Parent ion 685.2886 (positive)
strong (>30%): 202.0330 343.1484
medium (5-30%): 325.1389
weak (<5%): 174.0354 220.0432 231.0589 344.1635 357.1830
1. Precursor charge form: [2M+H]+
2. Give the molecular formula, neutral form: C19H22N2O2S
3. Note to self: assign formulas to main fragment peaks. 202.0330 C11H8NOS+
4. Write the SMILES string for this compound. Cc1nc(-c2ccc(C(=O)N3CCC(O)CC34CCC4)cc2)cs1
5. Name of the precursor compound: 5-[4-(2-methyl-1,3-thiazol-4-yl)benzoyl]-5-azaspiro[3.5]nonan-8-ol
6. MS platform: Bruker timsTOF Pro 2
7. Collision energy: 20/40/60 eV combined
8. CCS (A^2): 263.2
